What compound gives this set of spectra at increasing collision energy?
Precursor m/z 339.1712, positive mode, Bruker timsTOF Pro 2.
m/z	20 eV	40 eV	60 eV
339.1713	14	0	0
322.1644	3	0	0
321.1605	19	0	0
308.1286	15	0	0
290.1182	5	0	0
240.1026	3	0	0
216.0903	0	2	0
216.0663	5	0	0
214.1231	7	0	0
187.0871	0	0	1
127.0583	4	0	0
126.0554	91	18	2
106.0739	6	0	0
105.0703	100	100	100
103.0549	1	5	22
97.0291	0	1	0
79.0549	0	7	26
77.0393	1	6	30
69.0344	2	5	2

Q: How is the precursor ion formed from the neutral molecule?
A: [M+H]+
Q: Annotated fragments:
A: 321.1605 C20H21N2O2+, 308.1286 C19H18NO3+, 126.0554 C6H8NO2+, 105.0703 C8H9+, 103.0549 C8H7+, 79.0549 C6H7+, 77.0393 C6H5+
Q: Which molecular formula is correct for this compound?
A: C20H22N2O3
Q: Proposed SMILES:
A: CNC(=O)C1(C(=O)Nc2cccc(OCc3cccc(C)c3)c2)CC1
